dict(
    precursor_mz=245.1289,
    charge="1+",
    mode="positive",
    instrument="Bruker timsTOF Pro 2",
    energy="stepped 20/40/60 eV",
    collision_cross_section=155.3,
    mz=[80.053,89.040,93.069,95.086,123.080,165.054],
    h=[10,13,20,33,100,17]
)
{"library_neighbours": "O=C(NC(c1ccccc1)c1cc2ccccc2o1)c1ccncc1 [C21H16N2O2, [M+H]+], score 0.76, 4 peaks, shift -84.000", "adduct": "[M+H-CH3OH]+", "formula": "C15H20N2O3", "precursor_ion": "C14H17N2O2+", "fragments": "123.080 C8H11O+; 95.086 C7H11+; 93.069 C7H9+", "smiles": "COC(=O)C1CCCCCC1NC(=O)c1cccnc1"}
